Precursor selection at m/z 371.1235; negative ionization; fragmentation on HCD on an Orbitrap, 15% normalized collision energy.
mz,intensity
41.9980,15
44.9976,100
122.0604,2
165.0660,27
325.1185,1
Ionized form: [M+HCOO]-. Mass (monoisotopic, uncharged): 326.1267. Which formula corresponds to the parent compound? C18H18N2O4. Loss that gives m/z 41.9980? C18H19NO5. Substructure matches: methoxy; urea; benzene ring; furan. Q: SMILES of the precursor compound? COc1cccc(NC(=O)NCC(c2ccco2)c2ccco2)c1.
